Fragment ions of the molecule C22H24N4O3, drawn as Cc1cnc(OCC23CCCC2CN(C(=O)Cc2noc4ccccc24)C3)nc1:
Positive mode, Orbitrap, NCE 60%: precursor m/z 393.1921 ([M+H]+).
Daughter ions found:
79.0540 12
91.0541 2
95.0853 3
107.0854 14
111.0551 32
124.1119 100
150.0549 8
160.0393 11
